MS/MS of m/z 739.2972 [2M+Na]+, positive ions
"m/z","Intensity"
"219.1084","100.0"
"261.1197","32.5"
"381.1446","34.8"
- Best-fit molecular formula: C14H25F3N2O3S
- Instrument: Bruker timsTOF Pro 2
- Which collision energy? 60 eV
- Collision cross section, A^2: 268.6
